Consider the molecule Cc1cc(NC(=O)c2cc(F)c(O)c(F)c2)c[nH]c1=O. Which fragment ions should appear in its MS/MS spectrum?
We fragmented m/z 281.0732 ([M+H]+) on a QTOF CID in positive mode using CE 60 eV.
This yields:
{"peak_list": [[80.0503, 14], [96.0450, 18], [97.0523, 21], [101.0203, 100], [129.0153, 64], [133.0434, 14], [156.0265, 18], [157.0130, 54]]}
